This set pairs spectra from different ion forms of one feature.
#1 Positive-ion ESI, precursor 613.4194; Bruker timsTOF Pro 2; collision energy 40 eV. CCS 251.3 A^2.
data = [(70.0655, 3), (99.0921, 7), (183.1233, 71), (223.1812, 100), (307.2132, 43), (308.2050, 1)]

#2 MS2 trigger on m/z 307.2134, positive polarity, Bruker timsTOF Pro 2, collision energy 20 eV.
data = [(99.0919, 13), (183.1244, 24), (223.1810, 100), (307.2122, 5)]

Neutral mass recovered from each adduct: 306.2061 from 613.4194 as [2M+H]+; 306.2061 from 307.2134 as [M+H]+.
formula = C16H26N4O2
fragments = from the [M+H]+ precursor, 223.1810 C13H23N2O+; 183.1244 C8H15N4O+; 99.0919 C5H11N2+
name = 3-cyclopentyl-1-{4-[(5-methyl-1,3,4-oxadiazol-2-yl)methyl]piperazin-1-yl}propan-1-one
smiles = Cc1nnc(CN2CCN(C(=O)CCC3CCCC3)CC2)o1
